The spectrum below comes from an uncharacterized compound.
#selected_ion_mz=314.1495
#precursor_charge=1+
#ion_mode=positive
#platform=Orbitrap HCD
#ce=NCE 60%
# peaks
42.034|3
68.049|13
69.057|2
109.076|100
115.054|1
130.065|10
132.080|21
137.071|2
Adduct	[M+H]+
Formula	C17H19N3O3
Smiles	Cc1n[nH]c(C)c1CC(=O)N1Cc2ccccc2C(C(=O)O)C1
